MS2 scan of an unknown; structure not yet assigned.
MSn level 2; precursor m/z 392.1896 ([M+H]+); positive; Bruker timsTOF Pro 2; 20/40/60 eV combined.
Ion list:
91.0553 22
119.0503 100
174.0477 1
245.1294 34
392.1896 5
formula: C19H23F2N5O2
smiles: Cc1ccc(C(=O)NC2CCN(C(=O)Nc3cnn(CC(F)F)c3)CC2)cc1
name: N-[1-(2,2-difluoroethyl)-1H-pyrazol-4-yl]-4-(4-methylbenzamido)piperidine-1-carboxamide
